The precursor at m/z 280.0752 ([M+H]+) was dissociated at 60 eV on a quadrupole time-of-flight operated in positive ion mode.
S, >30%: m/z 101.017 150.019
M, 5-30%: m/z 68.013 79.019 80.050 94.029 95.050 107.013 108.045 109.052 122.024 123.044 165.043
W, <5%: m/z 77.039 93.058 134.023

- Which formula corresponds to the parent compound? C12H13N3O3S
- Substructure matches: amide, methoxy, benzene ring
- What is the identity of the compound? N-(2,5-dimethoxyphenyl)-4-methyl-1,2,3-thiadiazole-5-carboxamide
- Structural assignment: COc1ccc(OC)c(NC(=O)c2snnc2C)c1
